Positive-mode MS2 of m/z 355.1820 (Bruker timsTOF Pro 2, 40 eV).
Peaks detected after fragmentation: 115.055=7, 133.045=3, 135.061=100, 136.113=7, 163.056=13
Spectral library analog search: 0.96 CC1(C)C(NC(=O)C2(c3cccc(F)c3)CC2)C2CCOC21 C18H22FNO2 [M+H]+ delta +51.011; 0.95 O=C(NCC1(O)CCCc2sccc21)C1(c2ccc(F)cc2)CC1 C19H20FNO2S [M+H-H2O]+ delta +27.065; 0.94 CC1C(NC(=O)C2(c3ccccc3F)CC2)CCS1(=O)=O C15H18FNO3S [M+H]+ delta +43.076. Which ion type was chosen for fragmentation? [M+H]+. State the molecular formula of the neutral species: C21H23FN2O2. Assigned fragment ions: 163.056 C10H8FO+, 136.113 C9H14N+, 135.061 C9H8F+. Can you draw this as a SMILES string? Cc1cc(C)c(NC(=O)CNC(=O)C2(c3ccc(F)cc3)CC2)c(C)c1.
